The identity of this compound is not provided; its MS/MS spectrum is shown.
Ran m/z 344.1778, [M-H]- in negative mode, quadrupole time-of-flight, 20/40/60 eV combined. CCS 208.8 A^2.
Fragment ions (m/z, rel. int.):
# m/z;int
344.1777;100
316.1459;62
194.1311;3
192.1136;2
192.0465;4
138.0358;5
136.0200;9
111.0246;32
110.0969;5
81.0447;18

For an [M-H]- ion, the uncharged species has mass 344.1778 + 1.0073 = 345.1851 Da.
formula_candidates=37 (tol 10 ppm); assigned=C19H24FN3O2; error=-0.5 ppm; rdbe=9
Fragment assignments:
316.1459 C17H19FN3O2-, loss of ethylene (C2H4)
192.0465 C10H7FNO2-, loss of C9H16N2
138.0358 C7H5FNO-, loss of C12H18N2O
136.0200 C7H3FNO-, loss of C12H20N2O
111.0246 C9H3-, loss of C10H20FN3O2
81.0447 C4H5N2-, loss of C15H18FNO2
Product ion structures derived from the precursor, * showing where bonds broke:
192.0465 *C(=O)NC1CCOc2ccc(F)cc21
81.0447 *c1cc(C)nn1*
The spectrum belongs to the C19H24FN3O2 compound CCC(CC)n1nc(C)cc1C(=O)NC1CCOc2ccc(F)cc21.
